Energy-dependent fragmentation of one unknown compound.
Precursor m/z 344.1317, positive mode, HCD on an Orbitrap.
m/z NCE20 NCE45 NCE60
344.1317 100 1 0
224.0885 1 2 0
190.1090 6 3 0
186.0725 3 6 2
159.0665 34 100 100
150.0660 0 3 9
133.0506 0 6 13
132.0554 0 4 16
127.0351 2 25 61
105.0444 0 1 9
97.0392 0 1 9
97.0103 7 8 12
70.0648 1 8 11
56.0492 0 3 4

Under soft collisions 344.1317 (C17H16F2N5O+) leads; under hard collisions 159.0665 (C8H7N4+) leads.
ADDUCT	[M+H]+
FRAGMENTS	159.0665 C8H7N4+; 133.0506 C6H5N4+; 132.0554 C7H6N3+; 127.0351 C7H5F2+; 70.0648 C4H8N+
FORMULA	C17H15F2N5O
SMILES	CN(C(=O)Cc1ccc(F)cc1F)C1CN(c2nccnc2C#N)C1
